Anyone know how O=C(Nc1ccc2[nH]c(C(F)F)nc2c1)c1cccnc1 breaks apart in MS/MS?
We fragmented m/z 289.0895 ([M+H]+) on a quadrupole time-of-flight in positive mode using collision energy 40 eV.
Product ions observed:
HIGH, >30%: 106.030 78.034 165.046 | MID, 5-30%: 80.050 269.083 289.090 183.061 249.078 185.053 163.055 231.068 271.080
